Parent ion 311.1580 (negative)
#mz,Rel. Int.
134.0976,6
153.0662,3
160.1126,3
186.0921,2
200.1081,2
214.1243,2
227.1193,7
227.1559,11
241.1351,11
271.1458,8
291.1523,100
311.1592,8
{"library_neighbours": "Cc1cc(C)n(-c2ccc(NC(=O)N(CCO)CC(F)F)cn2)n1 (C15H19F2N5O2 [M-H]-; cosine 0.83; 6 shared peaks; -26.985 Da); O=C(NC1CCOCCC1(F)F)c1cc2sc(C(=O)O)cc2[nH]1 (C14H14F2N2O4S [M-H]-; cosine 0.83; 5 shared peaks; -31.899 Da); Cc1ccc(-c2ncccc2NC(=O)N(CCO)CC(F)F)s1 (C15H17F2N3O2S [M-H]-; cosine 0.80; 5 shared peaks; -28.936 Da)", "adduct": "[M-H]-", "neutral_mass": "312.1649", "formula": "C16H22F2N2O2", "fragments": "291.1523 C16H20FN2O2-, 241.1351 C15H17N2O-, 227.1559 C15H19N2-", "rdbe": "6", "smiles": "CCc1cc(NC(=O)C2COCCN2CC(F)F)ccc1C", "instrument": "Bruker timsTOF Pro 2", "collision_energy": "stepped 20/40/60 eV", "ccs": "177.7"}
